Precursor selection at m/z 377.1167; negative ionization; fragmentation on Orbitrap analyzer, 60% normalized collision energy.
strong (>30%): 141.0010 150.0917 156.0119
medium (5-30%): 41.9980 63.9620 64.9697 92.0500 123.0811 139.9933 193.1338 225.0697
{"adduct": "[M-H]-", "formula": "C18H22N2O5S", "smiles": "CC1=C(C(=O)N2CCN(S(=O)(=O)c3ccc(C(=O)O)cc3)CC2)CCC1"}
